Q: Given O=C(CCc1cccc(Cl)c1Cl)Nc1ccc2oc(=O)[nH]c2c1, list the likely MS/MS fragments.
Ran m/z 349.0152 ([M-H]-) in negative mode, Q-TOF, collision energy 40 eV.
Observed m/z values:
mz <- c(148.028, 149.036, 173.036, 249.068, 270.033, 277.062, 313.039, 349.015)
abundance <- c(100, 57, 7, 5, 12, 6, 4, 61)
CCS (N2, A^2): 178.5
